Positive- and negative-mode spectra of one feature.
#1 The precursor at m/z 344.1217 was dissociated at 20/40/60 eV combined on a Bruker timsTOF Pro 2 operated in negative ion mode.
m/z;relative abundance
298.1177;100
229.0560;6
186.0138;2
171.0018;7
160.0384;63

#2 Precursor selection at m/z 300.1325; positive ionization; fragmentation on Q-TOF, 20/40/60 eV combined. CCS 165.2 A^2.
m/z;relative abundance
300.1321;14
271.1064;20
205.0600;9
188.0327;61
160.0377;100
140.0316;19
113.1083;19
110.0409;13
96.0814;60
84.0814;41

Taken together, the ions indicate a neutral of 299.1235 from 344.1217 as [M+HCOO]-; 299.1252 from 300.1325 as [M+H]+.
1. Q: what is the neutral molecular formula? C14H16F3N3O
2. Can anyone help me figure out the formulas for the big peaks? from the [M+HCOO]- precursor, 298.1177 C14H15F3N3O-, 160.0384 C7H5F3N-
3. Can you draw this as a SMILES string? NC1CC12CC(NC(=O)Cc1cccc(C(F)(F)F)n1)C2
